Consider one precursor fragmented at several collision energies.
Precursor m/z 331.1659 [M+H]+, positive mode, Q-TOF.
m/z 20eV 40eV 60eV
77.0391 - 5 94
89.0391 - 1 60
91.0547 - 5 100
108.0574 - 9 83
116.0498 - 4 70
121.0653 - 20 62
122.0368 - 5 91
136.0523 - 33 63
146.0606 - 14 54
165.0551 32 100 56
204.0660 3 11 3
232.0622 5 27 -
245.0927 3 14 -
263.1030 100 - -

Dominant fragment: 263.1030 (C13H15N2O4+) at low energy, 91.0547 (C7H7+) at high energy.
- Assign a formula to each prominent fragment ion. 263.1030 C13H15N2O4+, 245.0927 C13H13N2O3+, 232.0622 C12H10NO4+, 204.0660 C11H10NO3+, 146.0606 C9H8NO+, 136.0523 C8H8O2+, 122.0368 C7H6O2+, 121.0653 C8H9O+
- Anyone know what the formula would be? C18H22N2O4
- Best-matching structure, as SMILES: COc1ccc(OC)c(-c2cc(C(=O)N(C)C(C)C3CC3)no2)c1
